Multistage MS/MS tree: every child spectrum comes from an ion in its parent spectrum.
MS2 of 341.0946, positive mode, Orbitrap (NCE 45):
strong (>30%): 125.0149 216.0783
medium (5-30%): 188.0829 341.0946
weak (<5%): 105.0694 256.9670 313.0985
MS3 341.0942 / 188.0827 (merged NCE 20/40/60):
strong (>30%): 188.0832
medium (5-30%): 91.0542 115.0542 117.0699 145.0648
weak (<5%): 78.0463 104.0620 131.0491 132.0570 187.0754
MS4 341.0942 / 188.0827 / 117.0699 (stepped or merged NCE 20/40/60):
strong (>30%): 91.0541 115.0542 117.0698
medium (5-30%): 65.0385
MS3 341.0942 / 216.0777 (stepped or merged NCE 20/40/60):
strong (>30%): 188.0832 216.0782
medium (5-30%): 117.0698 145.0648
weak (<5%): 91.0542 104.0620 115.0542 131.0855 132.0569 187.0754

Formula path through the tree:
C20H18ClO3+, minus C8H6ClO gives C12H12O2+
C20H18ClO3+, minus C7H6Cl gives C13H12O3+
1. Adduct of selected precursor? [M+H]+
2. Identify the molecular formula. C20H17ClO3
3. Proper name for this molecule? 3-[(2-chlorobenzyl)oxy]-7,8,9,10-tetrahydro-6H-benzo[c]chromen-6-one
4. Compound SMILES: O=c1oc2cc(OCc3ccccc3Cl)ccc2c2c1CCCC2
